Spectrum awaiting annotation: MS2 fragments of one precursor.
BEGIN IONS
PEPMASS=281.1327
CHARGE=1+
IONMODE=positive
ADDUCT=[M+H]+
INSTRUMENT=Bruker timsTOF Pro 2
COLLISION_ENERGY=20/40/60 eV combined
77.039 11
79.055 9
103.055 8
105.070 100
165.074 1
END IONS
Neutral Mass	280.1245
Precursor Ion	C14H21N2O2S+
Fragments	105.070 C8H9+, 79.055 C6H7+, 77.039 C6H5+
Diagnostic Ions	77.039 = phenyl
Formula	C14H20N2O2S
Rdbe	6
Groups	amide; urea; thioether; benzene ring
Smiles	CCNC(=O)NC(=O)C(C)SCc1ccccc1C
